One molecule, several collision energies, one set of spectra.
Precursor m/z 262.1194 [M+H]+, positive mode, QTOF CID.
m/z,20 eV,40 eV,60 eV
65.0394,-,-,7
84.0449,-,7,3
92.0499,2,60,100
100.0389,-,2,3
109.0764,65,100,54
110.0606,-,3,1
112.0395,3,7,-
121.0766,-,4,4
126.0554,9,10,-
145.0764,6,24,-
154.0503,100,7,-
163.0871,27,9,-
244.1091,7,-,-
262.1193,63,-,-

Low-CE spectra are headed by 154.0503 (C7H8NO3+); high-CE spectra are headed by 92.0499 (C6H6N+).
- Interpreted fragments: 163.0871 C9H11N2O+, 154.0503 C7H8NO3+, 145.0764 C9H9N2+, 126.0554 C6H8NO2+, 109.0764 C6H9N2+, 92.0499 C6H6N+
- Which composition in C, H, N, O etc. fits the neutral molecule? C13H15N3O3
- Give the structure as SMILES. Cc1ccnc(NC(=O)CCN2C(=O)CCC2=O)c1
- Identity: 3-(2,5-dioxopyrrolidin-1-yl)-N-(4-methylpyridin-2-yl)propanamide
